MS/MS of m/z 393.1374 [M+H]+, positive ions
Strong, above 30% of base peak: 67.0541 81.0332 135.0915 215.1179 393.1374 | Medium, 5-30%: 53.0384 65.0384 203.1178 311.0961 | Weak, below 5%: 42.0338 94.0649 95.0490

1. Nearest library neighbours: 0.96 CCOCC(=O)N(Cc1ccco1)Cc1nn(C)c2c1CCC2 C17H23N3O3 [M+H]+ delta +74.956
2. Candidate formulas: C16H21ClN8S (+0.7 ppm), C21H20N4O2S (-1.5 ppm), C29H16N2 (-3.1 ppm), C17H22F2O8 (+4.7 ppm); 74 CHNOPSFCl formulas within 5 ppm
3. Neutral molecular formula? C21H20N4O2S
4. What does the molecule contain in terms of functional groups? amide, benzene ring, furan, pyrazole, thiazole
5. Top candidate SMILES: Cn1nc(CN(Cc2ccco2)C(=O)c2nc3ccccc3s2)c2c1CCC2
6. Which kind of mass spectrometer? Orbitrap ID-X, MSn scans merged into one pseudo-MS2
7. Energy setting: NCE 15/20/30/40/60 merged
